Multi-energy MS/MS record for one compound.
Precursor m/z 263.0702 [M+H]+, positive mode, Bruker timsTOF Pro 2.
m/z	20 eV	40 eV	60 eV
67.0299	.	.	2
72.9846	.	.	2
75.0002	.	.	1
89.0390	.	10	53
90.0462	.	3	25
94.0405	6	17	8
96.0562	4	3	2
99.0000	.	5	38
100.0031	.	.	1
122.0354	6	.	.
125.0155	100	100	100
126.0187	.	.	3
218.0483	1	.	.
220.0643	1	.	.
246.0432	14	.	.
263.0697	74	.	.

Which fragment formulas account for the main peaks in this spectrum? 246.0432 C12H9ClN3O+; 125.0155 C7H6Cl+; 94.0405 C4H4N3+; 89.0390 C7H5+. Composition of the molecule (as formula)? C12H11ClN4O. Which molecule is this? 3-amino-N-[(3-chlorophenyl)methyl]pyrazine-2-carboxamide. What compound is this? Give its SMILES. c1ccc(Cl)cc1CNC(=O)c1nccnc1N.
